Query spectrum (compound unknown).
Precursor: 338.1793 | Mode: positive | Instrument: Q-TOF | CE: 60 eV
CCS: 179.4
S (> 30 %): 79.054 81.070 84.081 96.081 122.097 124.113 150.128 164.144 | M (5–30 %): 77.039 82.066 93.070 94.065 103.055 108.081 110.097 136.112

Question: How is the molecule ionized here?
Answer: [M+H]+
Question: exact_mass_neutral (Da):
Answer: 337.1712
Question: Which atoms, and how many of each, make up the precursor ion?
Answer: C18H28NO3S+
Question: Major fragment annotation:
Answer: 124.113 C8H14N+; 84.081 C5H10N+; 81.070 C6H9+
Question: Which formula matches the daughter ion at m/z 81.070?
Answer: C6H9+
Question: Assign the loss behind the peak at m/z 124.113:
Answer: C10H14O3S
Question: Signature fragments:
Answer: 84.081 = tetrahydropyridinium (piperidine type); 77.039 = phenyl
Question: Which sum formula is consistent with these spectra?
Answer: C18H27NO3S
Question: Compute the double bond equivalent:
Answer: 6
Question: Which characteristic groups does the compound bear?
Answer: alcohol; tertiary amine; benzene ring; piperidine
Question: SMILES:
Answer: Cc1ccc(S(=O)(=O)C2CCN(C3CCCCC3O)CC2)cc1
